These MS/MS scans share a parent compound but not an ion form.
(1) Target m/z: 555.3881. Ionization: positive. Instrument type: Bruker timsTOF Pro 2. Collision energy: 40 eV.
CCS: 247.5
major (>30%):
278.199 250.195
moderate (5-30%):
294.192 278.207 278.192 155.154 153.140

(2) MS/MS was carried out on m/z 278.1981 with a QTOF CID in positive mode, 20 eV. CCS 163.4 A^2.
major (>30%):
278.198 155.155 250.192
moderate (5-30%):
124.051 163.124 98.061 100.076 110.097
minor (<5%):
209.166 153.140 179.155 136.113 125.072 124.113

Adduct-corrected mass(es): 277.1904 from 555.3881 as [2M+H]+; 277.1908 from 278.1981 as [M+H]+.
formula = C14H23N5O
fragments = from the [M+H]+ precursor, 163.124 C10H15N2+; 155.155 C9H19N2+; 124.051 C5H6N3O+; 100.076 C5H10NO+; 98.061 C5H8NO+
smiles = CN1CCCC2CN(C(=O)Cc3cnnn3C)CCC21
